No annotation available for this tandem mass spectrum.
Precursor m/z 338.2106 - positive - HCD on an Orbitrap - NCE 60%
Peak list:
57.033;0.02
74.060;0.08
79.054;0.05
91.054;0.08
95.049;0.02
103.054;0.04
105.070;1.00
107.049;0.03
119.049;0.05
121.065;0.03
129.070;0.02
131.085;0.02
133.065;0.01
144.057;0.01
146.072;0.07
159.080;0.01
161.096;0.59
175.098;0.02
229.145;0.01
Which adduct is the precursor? [M+H]+
Q: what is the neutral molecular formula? C22H27NO2
Which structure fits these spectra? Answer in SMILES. CCC(=O)N(C1CCc2c(cccc2OC)C1)C(C)c1ccccc1
